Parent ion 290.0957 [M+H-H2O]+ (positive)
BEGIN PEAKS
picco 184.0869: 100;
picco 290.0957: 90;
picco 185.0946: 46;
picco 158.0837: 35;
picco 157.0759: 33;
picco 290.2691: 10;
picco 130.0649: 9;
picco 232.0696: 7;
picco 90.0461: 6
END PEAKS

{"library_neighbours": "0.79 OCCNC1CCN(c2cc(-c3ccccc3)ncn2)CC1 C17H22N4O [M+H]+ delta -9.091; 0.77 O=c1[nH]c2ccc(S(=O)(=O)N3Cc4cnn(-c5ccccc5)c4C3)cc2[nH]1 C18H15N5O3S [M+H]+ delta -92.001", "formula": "C14H17N3O3S", "groups": "alcohol; sulfonamide; benzene ring; pyrazole", "smiles": "c1ccnn1-c1ccc(C(O)CNS(=O)(=O)C2CC2)cc1", "instrument": "Orbitrap ID-X", "collision_energy": "stepped or merged NCE 20/30/60"}
